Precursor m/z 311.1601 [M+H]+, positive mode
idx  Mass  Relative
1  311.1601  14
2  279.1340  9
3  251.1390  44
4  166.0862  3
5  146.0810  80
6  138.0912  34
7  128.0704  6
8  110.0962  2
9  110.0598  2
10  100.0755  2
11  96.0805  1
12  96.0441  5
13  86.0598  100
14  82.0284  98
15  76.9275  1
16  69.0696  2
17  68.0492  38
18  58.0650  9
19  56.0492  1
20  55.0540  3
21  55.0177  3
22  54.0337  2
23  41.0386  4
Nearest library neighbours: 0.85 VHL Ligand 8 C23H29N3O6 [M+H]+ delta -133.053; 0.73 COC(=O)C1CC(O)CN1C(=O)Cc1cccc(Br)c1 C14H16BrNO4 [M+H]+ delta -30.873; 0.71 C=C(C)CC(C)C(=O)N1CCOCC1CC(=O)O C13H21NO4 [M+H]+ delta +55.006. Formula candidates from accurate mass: C15H22N2O5 (-0.2 ppm), C15H28ClFOS (-1.7 ppm), C18H27ClS (+2.0 ppm), C16H26N2S2 (-3.0 ppm), C16H18N6O (-4.5 ppm); 14 CHNOPSFCl formulas within 5 ppm. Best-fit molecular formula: C15H22N2O5. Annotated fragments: 279.1340 C14H19N2O4+; 251.1390 C13H19N2O3+; 146.0810 C6H12NO3+; 138.0912 C8H12NO+; 86.0598 C4H8NO+; 82.0284 C4H4NO+; 68.0492 C4H6N+; 58.0650 C3H8N+. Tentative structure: COC(=O)C1CC(O)CN1C(=O)C(c1cc(C)no1)C(C)C. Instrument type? Orbitrap ID-X, MSn scans merged into one pseudo-MS2. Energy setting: NCE 20/30/40/60 merged.
